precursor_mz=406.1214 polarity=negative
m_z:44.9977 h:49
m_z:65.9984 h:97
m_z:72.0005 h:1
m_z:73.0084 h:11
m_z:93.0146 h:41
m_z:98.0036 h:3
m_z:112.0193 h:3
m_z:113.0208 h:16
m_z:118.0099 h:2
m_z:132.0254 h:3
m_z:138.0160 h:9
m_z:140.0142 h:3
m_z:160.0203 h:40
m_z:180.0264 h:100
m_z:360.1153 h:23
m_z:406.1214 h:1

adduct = [M+HCOO]-
candidate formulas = C12H18F2N7O2P (+1.2 ppm), C15H22Cl2FN5 (-1.2 ppm), C18H17F2N3O3 (-1.7 ppm), C12H25ClFN3O4S (-1.8 ppm), C12H23Cl2F2N5O (-4.4 ppm); 47 CHNOPSFCl formulas within 5 ppm
formula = C18H17F2N3O3
precursor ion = C19H18F2N3O5-
smiles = Cc1noc(C)c1CCC(=O)NCc1cc(-c2ccc(F)cc2F)on1
instrument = Orbitrap ID-X, MSn scans merged into one pseudo-MS2
collision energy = NCE 15/20/40/60 merged
